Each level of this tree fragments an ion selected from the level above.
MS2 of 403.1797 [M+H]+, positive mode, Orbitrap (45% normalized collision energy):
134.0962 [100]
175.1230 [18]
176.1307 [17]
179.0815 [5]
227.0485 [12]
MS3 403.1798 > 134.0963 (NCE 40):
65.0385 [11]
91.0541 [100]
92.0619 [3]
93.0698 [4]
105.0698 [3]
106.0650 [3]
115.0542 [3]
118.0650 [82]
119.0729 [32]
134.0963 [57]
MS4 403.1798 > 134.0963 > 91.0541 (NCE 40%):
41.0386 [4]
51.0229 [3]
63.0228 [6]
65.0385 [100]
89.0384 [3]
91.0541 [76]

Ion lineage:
C20H27N4O3S+ -(C11H15N3O3S)-> C9H12N+ -(C2H5N)-> C7H7+
{"formula": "C20H26N4O3S", "name": "2-METHYL-8-{[4-(2-METHYLPHENYL)PIPERAZIN-1-YL]SULFONYL}-1H,2H,3H,4H,5H-PYRROLO[1,2-A][1,4]DIAZEPIN-1-ONE", "smiles": "C1CCn2cc(S(=O)(=O)N3CCN(c4ccccc4C)CC3)cc2C(=O)N1C"}
